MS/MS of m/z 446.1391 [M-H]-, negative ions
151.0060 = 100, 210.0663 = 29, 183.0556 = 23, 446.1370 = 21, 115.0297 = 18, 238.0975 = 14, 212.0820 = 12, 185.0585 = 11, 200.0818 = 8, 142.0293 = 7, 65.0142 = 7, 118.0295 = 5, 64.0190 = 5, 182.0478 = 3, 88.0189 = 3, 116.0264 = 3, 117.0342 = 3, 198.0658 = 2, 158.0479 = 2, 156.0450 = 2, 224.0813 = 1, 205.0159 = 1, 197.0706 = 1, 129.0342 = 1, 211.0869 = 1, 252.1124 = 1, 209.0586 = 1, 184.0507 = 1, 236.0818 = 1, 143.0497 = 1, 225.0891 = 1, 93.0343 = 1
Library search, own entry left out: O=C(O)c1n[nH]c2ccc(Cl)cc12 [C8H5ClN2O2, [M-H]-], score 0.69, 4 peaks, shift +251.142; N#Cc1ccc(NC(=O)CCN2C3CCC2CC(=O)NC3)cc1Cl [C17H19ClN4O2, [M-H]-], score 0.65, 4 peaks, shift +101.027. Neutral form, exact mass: 447.1462. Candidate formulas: C24H22ClN5O2 (+0.4 ppm), C27H23F2NOS (-1.0 ppm), C16H20F3N7O5 (-3.2 ppm); 107 CHNOPSFCl formulas within 5 ppm. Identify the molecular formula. C24H22ClN5O2. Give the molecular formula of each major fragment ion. 210.0663 C12H8N3O-, 183.0556 C11H7N2O-, 115.0297 C7H3N2-. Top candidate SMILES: COc1ccc(-c2cc(N3CCC(C(=O)Nc4cc(Cl)ccc4C#N)CC3)ncn2)cc1. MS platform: Orbitrap ID-X, MSn scans merged into one pseudo-MS2. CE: merged NCE 20/40/45/60.
